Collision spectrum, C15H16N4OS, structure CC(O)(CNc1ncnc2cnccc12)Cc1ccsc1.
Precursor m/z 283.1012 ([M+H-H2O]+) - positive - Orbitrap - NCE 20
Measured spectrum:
strong (>30%): 137.0414 [C8H9S+] 283.1013 [C15H15N4S+]
medium (5-30%): 97.0102 [C5H5S+] 147.0662 [C7H7N4+] 159.0661 [C8H7N4+]
weak (<5%): 79.0210 199.0978 [C11H11N4+] 266.0735 [C15H12N3S+]
